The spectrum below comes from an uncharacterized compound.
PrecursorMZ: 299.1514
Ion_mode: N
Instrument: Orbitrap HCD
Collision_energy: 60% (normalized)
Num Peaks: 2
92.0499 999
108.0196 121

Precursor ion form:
[M-H]-
What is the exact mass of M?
300.1586
Assign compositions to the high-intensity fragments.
92.0499 C6H6N-
m/z 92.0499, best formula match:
C6H6N-
Going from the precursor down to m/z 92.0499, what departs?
C10H13N3O2
Determine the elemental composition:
C16H20N4O2
Q: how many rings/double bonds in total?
9
List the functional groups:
urea; benzene ring; pyrazole
Please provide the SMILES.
O=C(Nc1ccccc1)Nc1cnn(CC2CCOCC2)c1
